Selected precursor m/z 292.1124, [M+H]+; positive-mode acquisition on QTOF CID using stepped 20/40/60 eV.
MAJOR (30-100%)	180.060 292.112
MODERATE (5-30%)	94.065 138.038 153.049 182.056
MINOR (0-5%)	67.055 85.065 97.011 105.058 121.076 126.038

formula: C14H17N3O2S
smiles: Cn1cccc1-c1csc(NC(=O)C2CCOCC2)n1
